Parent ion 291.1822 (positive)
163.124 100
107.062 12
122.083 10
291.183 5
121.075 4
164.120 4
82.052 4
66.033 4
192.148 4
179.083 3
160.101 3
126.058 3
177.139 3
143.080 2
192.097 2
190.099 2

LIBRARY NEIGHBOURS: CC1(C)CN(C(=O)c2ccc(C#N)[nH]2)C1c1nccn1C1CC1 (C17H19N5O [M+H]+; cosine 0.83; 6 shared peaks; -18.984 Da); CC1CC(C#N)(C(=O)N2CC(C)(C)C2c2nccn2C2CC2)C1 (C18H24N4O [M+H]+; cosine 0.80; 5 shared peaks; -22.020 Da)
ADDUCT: [M+H]+
CANDIDATE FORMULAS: C15H22N4O2 (+2.2 ppm), C13H27N2O3P (-3.5 ppm), C14H27ClN2O2 (-4.1 ppm), C10H23ClN8 (+5.2 ppm); 11 CHNOPSFCl formulas within 10 ppm
FORMULA: C15H22N4O2
FRAGMENTS: 192.148 C11H18N3+, 164.120 C9H14N3+, 163.124 C10H15N2+, 122.083 C7H10N2+, 121.075 C7H9N2+, 107.062 C6H7N2+, 82.052 C4H6N2+, 66.033 C4H4N+
SMILES: CC1(C)CN(C(=O)C2(O)CNC2)C1c1nccn1C1CC1
INSTRUMENT: Bruker timsTOF Pro 2
COLLISION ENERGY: 20/40/60 eV combined
CCS: 145.0
